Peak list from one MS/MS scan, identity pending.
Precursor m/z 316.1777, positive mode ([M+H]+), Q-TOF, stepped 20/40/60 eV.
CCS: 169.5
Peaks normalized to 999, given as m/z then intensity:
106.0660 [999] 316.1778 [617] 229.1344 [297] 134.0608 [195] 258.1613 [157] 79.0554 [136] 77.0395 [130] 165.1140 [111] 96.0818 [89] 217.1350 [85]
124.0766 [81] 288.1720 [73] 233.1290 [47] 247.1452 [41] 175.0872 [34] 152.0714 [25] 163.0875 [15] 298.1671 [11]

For [M+H]+ the neutral molecule weighs 316.1777 - 1.0073 = 315.1704.
Formula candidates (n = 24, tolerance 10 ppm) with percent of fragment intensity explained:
C13H22FN5O3 -0.8 ppm, 93%
C16H21N5O2 +2.9 ppm, 100%
C11H22ClN9 +5.6 ppm, 90%
The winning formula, C16H21N5O2, shows a +2.9 ppm deviation and RDBE 9.
Diagnostic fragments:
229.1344 C14H17N2O+, loss of C2H5N3O
217.1350 C13H17N2O+, loss of C3H5N3O
165.1140 C8H13N4+, loss of C8H9NO2
134.0608 C8H8NO+, loss of C8H14N4O
124.0766 C7H10NO+, loss of C9H12N4O
106.0660 C7H8N+, loss of C9H14N4O2
96.0818 C6H10N+, loss of C10H12N4O2
79.0554 C6H7+, loss of C10H15N5O2
77.0395 C6H5+, loss of C10H17N5O2
Interpreted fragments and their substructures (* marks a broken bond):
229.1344 *CC1(*)CCCN(C(=O)c2cc(CC)ccn2)C1
217.1350 *C1(*)CCCN(C(=O)c2cc(CC)ccn2)C1
165.1140 *N1CCCC(*)(Cn2ccnn2)C1
134.0608 *C(=O)c1cc(CC)ccn1
ID: CCc1ccnc(C(=O)N2CCCC(O)(Cn3ccnn3)C2)c1  FORMULA: C16H21N5O2
Alternative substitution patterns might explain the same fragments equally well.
